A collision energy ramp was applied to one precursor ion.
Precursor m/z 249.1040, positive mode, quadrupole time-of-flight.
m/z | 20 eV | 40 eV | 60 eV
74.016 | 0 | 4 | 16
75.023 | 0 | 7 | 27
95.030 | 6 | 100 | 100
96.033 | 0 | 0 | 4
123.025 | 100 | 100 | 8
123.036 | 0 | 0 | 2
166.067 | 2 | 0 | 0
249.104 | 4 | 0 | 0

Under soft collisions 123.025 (C7H4FO+) leads; under hard collisions 95.030 (C6H4F+) leads.
- How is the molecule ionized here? [M+H]+
- Fragment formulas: 123.025 C7H4FO+; 95.030 C6H4F+; 75.023 C6H3+; 74.016 C6H2+
- Suggest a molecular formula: C13H13FN2O2
- Give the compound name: 3-fluoro-N-methyl-N-[(5-methyl-1,2-oxazol-3-yl)methyl]benzamide
- 2D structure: c1ccc(C(=O)N(C)Cc2cc(C)on2)cc1F
